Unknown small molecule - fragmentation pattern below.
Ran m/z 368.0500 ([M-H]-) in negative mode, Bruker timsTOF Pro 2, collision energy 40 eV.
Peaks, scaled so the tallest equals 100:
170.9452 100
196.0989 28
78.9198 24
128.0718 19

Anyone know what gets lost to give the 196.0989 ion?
C6H5BrO
Peaks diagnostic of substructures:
78.9198 = bromide
Which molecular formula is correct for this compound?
C16H20BrNO4
Ring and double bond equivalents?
7
Structure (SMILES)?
O=C(O)C1CCN(C(=O)CCCOc2ccccc2Br)CC1
